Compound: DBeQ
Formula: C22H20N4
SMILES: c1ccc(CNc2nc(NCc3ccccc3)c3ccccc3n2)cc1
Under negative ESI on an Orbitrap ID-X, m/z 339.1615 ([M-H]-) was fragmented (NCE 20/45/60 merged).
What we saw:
Minor (≤ 5 %): [207.092 / 234.103]
Intermediate (5–30 %): [131.061 / 142.041]
Dominant (> 30 %): [117.045 / 339.159]
